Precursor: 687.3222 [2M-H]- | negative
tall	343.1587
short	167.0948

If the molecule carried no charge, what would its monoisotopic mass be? 344.1649. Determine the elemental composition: C18H21FN4O2. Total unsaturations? 10. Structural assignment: O=C(N1CCCC(c2nc(=O)[nH][nH]2)C1)C1(Cc2ccccc2F)CC1. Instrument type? Bruker timsTOF Pro 2. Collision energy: 20/40/60 eV combined. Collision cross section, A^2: 255.4.
